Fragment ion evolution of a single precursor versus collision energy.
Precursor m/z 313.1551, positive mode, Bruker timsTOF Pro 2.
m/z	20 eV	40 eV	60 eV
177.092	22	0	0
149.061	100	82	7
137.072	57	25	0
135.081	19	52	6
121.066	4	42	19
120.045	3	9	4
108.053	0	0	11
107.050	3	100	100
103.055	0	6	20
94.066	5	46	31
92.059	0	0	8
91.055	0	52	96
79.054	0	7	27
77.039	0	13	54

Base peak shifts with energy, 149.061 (C9H9O2+) first, then 107.050 (C7H7O+) at the top of the ramp.
1. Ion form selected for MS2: [M+H]+
2. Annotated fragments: 177.092 C11H13O2+; 149.061 C9H9O2+; 137.072 C7H9N2O+; 135.081 C9H11O+; 121.066 C8H9O+; 107.050 C7H7O+; 103.055 C8H7+; 94.066 C6H8N+
3. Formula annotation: C18H20N2O3
4. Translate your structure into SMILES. CCOc1ccccc1CCC(=O)Nc1cccc(C(N)=O)c1
5. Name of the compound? 3-[3-(2-ethoxyphenyl)propanamido]benzamide
